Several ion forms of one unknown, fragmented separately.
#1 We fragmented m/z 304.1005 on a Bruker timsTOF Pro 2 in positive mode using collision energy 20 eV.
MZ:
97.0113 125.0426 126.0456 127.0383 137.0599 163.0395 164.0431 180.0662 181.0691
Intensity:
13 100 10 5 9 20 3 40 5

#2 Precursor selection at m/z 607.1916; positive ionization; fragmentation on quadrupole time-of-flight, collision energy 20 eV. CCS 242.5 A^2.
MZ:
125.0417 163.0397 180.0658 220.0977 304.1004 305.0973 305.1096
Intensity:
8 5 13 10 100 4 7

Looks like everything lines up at 303.0932 from 304.1005 as [M+H]+, 303.0922 from 607.1916 as [2M+H]+ neutral.
State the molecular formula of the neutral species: C16H17NO3S
Formula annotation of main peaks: from the [2M+H]+ precursor, 304.1004 C16H18NO3S+; 220.0977 C12H14NO3+; 180.0658 C9H10NO3+; 163.0397 C9H7O3+; 125.0417 C7H9S+
Molecular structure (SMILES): CCC(NC(=O)c1ccc2c(c1)OCCO2)c1cccs1
